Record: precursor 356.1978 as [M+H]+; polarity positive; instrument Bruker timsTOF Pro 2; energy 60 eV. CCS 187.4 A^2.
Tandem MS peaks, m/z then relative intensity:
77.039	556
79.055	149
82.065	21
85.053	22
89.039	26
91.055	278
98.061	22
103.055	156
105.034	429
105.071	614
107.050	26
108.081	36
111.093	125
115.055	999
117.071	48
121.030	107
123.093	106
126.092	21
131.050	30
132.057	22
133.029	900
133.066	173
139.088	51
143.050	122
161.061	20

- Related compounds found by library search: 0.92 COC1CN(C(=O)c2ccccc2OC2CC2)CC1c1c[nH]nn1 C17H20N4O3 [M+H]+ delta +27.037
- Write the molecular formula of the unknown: C20H25N3O3
- Which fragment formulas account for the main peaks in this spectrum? 133.066 C9H9O+; 133.029 C8H5O2+; 115.055 C9H7+; 105.071 C8H9+; 105.034 C7H5O+; 103.055 C8H7+; 91.055 C7H7+; 77.039 C6H5+
- RDBE: 10
- Molecular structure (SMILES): Cc1nn(C)c(C)c1C1OCCC1NC(=O)c1ccccc1OC1CC1
